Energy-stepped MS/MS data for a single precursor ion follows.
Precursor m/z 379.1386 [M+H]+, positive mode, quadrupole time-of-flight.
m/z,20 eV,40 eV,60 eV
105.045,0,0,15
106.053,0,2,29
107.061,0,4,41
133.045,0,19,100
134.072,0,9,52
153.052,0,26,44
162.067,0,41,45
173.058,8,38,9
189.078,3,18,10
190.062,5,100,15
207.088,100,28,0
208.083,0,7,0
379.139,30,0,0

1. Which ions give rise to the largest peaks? 207.088 C9H11N4O2+, 190.062 C9H8N3O2+, 173.058 C9H8F3+, 162.067 C8H8N3O+, 153.052 C9H7F2+, 134.072 C7H8N3+
2. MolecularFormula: C18H17F3N4O2
3. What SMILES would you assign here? Cc1cc(C(=O)NC(C)c2ccc(C(F)(F)F)cc2)c2c(=O)[nH]n(C)c2n1
